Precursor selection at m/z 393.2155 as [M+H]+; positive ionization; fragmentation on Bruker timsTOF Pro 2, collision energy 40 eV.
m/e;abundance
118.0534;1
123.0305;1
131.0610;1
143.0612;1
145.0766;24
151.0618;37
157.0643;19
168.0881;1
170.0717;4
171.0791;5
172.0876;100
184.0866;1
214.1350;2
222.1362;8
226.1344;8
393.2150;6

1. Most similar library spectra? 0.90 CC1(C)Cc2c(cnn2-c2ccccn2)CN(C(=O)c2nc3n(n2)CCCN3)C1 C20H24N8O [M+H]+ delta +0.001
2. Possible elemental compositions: C20H24N8O (+2.3 ppm), C22H30F2N2S (-4.0 ppm), C19H34ClFN2OS (+4.5 ppm), C10H30FN8O5P (+5.5 ppm); 67 CHNOPSFCl formulas within 10 ppm
3. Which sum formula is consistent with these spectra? C20H24N8O
4. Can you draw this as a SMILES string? CC1(C)Cc2c(cnn2-c2ccncc2)CN(C(=O)c2nc3n(n2)CCCN3)C1
